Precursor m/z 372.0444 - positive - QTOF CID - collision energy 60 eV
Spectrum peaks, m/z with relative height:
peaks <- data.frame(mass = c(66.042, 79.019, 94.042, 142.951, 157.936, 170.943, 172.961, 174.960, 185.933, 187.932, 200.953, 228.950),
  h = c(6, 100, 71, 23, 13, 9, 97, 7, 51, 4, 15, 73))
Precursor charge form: [M+H]+
Anyone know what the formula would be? C15H18BrNO5
Which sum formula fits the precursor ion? C15H19BrNO5+
Structure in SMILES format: CCOc1c(Br)cc(C(=O)N2CCCC2C(=O)O)cc1OC
